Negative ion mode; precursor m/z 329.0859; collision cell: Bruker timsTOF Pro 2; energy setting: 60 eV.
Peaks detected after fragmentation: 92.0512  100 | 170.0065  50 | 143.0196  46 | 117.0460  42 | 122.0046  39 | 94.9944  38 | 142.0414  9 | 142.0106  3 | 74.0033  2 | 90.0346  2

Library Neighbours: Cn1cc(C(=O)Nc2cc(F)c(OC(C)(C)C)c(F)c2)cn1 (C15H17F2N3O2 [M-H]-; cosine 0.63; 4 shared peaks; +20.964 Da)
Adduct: [M-H]-
Formula: C16H12F2N4O2
Precursor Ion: C16H11F2N4O2-
Fragments: 170.0065 C7H2F2NO2-; 142.0414 C8H4N3-; 122.0046 C6HFNO-
Rdbe: 12
Smiles: COc1c(F)cc(NC(=O)c2cnn(-c3ccccc3)n2)cc1F
